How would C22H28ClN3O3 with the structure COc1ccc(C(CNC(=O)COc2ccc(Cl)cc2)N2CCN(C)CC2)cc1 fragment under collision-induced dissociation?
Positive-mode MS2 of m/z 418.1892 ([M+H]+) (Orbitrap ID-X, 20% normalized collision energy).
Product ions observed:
418.190 4
318.089 100
162.091 8
150.091 3
101.107 84
